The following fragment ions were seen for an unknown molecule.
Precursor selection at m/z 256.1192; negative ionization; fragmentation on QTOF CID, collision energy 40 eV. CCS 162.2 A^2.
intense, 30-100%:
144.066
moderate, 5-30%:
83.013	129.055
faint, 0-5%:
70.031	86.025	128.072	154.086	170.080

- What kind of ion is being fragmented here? [M-H]-
- Neutral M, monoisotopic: 257.1263
- Major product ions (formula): 144.066 C6H10NO3-, 129.055 C6H9O3-, 83.013 C4H3O2-
- Identify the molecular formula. C12H19NO5
- Which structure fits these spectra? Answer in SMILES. O=C(O)CC1COCCN1C(=O)COCC1CC1
